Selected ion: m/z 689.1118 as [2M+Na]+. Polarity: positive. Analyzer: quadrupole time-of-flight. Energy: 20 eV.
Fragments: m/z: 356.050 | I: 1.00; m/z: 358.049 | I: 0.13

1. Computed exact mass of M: 333.0606
2. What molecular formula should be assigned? C15H15N3O2S2
